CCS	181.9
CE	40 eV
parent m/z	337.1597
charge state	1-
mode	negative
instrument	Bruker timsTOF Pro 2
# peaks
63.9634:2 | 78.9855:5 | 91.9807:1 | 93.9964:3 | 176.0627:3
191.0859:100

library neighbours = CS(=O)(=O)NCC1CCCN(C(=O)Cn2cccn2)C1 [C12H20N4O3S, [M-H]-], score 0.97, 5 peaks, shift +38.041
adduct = [M-H]-
candidate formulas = C17H26N2O3S (+1.7 ppm), C16H29Cl2FN2 (-6.5 ppm), C19H24F2O3 (-7.0 ppm); 43 CHNOPSFCl formulas within 10 ppm
formula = C17H26N2O3S
precursor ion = C17H25N2O3S-
fragments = 191.0859 C7H15N2O2S-, 176.0627 C6H12N2O2S-, 78.9855 CH3O2S-
smiles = CCc1ccc(CC(=O)N2CCCC(CNS(C)(=O)=O)C2)cc1
name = N-({1-[2-(4-ethylphenyl)acetyl]piperidin-3-yl}methyl)methanesulfonamide
